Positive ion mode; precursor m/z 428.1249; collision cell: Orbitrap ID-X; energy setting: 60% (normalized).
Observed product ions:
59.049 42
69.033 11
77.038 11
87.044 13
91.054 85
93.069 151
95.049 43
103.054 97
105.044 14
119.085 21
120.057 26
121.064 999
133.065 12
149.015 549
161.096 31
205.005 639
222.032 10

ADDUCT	[M+H]+
FORMULA	C23H22ClNO5
SMILES	CC(C)(Oc1ccc(CCNC(=O)c2ccc(-c3ccc(Cl)cc3)o2)cc1)C(=O)O
